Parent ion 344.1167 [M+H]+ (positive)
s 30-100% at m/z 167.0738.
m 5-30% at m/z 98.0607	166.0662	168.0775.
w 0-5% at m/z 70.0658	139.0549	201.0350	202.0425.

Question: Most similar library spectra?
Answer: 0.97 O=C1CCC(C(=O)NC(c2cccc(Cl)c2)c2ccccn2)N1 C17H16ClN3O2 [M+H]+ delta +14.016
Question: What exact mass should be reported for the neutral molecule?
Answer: 343.1088
Question: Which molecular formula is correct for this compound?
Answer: C18H18ClN3O2
Question: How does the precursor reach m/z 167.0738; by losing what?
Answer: C6H10ClN2O2
Question: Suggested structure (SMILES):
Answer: O=C(CN1CCCC1=O)NC(c1cccc(Cl)c1)c1ccccn1
Question: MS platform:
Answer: Bruker timsTOF Pro 2
Question: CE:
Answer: 60 eV
Question: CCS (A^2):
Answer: 180.2
